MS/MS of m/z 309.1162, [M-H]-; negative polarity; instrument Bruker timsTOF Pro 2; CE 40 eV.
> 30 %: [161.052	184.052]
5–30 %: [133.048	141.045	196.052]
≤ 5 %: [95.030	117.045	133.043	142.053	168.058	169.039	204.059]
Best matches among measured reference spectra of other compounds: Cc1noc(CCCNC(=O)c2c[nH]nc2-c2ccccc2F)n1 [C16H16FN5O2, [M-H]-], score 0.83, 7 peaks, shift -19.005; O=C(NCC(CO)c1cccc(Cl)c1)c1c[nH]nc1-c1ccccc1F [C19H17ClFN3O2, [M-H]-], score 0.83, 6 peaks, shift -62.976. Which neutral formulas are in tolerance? C11H20ClF5N2 (-0.1 ppm), C9H17ClF2N8 (+0.6 ppm), C17H15FN4O (+1.6 ppm), C10H23N4O3PS (+2.0 ppm), C17H23FS2 (+3.1 ppm); 39 CHNOPSFCl formulas within 10 ppm. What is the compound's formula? C17H15FN4O. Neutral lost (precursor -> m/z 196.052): C6H8FN. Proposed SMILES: O=C(NCCc1cccnc1)c1c[nH]nc1-c1ccccc1F.
